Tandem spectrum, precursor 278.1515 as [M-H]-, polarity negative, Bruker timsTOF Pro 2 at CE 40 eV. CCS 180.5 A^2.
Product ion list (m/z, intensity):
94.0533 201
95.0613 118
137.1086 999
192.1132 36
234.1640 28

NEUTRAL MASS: 279.1583
PRECURSOR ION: C14H20N3O3-
FRAGMENTS: 137.1086 C8H13N2-, 95.0613 C5H7N2-, 94.0533 C5H6N2-
FORMULA: C14H21N3O3
RDBE: 6
GROUPS: carboxylic acid, amide, pyrrolidine, pyrazole
SMILES: CCCn1nc(C)c(C(=O)N2CCC(C(=O)O)C2)c1C
NAME: 1-(3,5-dimethyl-1-propyl-1H-pyrazole-4-carbonyl)pyrrolidine-3-carboxylic acid
